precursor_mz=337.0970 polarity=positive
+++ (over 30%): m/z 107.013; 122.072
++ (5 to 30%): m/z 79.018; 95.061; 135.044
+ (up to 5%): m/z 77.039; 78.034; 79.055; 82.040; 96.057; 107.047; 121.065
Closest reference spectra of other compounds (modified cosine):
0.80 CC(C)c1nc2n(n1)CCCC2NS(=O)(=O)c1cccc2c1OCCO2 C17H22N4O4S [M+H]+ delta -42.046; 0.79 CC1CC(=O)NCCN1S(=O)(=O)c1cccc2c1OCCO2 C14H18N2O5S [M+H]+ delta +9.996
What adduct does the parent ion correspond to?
[M+H]+
Which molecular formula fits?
C14H16N4O4S
What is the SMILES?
c1nc2n(n1)CCCC2NS(=O)(=O)c1cccc2c1OCCO2
MS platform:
Bruker timsTOF Pro 2
CE:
60 eV
CCS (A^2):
171.2
